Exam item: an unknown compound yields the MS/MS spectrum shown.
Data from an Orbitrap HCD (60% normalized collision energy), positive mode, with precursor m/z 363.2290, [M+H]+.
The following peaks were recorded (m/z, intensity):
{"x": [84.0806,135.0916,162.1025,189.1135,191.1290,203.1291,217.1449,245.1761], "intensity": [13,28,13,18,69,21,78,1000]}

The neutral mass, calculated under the [M+H]+ assumption, is 363.2290 - 1.0073 = 362.2217 Da.
Exam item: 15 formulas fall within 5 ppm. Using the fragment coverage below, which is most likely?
C21H26N6 -0.5 ppm, 100%
C13H30N8O2S +1.3 ppm, 3%
C20H30N2O4 +3.2 ppm, 3%
C18H27FN6O -3.6 ppm, 100%
C10H29ClF2N10 -4.4 ppm, 82%
Rather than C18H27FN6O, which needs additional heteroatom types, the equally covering C21H26N6 is selected (-0.5 ppm, RDBE 12).
Product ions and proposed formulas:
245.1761 C14H21N4+, loss of C7H6N2
217.1449 C12H17N4+, loss of C9H10N2
191.1290 C10H15N4+, loss of C11H12N2
Annotated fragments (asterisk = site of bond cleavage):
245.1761 *CC1CCCN1c1cc(N2CCCCC2)ncn1
217.1449 *CCCN(*)c1cc(N2CCCCC2)ncn1
191.1290 *CN(*)c1cc(N2CCCCC2)ncn1
This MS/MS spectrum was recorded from c1ccc2c(c1)ncn2CC1CCCN1c1cc(N2CCCCC2)ncn1, which has the formula C21H26N6.
